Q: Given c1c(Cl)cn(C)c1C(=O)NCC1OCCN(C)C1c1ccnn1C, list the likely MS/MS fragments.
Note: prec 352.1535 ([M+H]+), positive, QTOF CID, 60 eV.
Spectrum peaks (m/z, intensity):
- +++ > 30 %: 125.072 [C6H9N2O+],142.006 [C6H5ClNO+],112.076 [C6H10NO+]
- ++ 5–30 %: 114.011 [C5H5ClN+],96.068 [C5H8N2+],78.034 [C5H4N+],95.061 [C5H7N2+],87.000,97.076 [C5H9N2+],107.061 [C6H7N2+],86.060 [C4H8NO+],83.061 [C4H7N2+],98.060 [C5H8NO+]
- + ≤ 5 %: 80.050 [C5H6N+],109.076 [C6H9N2+],121.076 [C7H9N2+],82.066 [C5H8N+]
CCS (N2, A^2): 184.3
